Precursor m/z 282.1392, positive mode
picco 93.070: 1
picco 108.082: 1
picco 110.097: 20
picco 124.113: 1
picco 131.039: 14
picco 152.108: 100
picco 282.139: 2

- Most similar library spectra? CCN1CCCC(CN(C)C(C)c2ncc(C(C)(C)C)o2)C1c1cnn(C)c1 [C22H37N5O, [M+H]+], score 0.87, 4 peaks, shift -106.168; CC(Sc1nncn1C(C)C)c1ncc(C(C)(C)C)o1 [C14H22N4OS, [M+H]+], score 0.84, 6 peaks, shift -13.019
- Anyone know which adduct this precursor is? [M+H]+
- Formulas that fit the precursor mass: C9H17F6N3 (-2.6 ppm), C12H19N5OS (+3.2 ppm), C11H21ClFN3O2 (+4.6 ppm); 19 CHNOPSFCl formulas within 10 ppm
- Determine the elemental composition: C12H19N5OS
- Molecular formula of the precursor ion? C12H20N5OS+
- SMILES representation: CC(Sc1nnc(N)n1C)c1ncc(C(C)(C)C)o1
- Name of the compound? 5-{[1-(5-tert-butyl-1,3-oxazol-2-yl)ethyl]sulfanyl}-4-methyl-4H-1,2,4-triazol-3-amine
- MS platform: Bruker timsTOF Pro 2
- Which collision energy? 20 eV
- CCS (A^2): 169.4
